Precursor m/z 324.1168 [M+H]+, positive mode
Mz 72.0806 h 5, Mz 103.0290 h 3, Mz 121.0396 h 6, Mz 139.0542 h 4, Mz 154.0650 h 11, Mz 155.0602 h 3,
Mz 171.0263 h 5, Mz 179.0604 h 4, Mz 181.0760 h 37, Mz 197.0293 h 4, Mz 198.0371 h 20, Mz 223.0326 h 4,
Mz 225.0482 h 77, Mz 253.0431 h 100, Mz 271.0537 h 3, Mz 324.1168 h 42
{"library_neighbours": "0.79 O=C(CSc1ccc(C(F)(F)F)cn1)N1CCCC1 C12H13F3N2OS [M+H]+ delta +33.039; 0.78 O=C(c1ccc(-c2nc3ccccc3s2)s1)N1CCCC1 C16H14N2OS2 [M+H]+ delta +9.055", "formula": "C18H17N3OS", "neutral_losses": "C4H9N (pyrrolidine) to 253.0431", "groups": "amide, benzene ring, pyridine, pyrrolidine, thiophene", "smiles": "Nc1c(C(=O)N2CCCC2)sc2nc(-c3ccccc3)ccc12", "instrument": "Orbitrap ID-X, MSn scans merged into one pseudo-MS2", "collision_energy": "NCE 20/40/45/60 merged"}
